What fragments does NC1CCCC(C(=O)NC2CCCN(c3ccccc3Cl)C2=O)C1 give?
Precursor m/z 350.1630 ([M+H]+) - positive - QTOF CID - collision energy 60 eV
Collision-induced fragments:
mz: [70.065, 79.054, 81.070, 83.085, 108.081, 111.000, 126.092, 130.066, 138.011, 144.081, 145.088, 180.058, 207.068]
i: [49, 22, 53, 7, 5, 5, 12, 13, 33, 12, 10, 100, 16]
Collision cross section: 180.5
